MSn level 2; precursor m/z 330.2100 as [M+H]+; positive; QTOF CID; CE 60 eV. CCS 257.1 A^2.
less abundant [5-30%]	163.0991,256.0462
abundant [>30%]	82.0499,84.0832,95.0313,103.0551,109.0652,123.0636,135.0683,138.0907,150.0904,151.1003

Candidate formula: C18H24FN5. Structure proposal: C1CCN(c2cc(NC)ncn2)C1CNCc1ccc(F)cc1C. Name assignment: 6-[2-({[(4-fluoro-2-methylphenyl)methyl]amino}methyl)pyrrolidin-1-yl]-N-methylpyrimidin-4-amine.
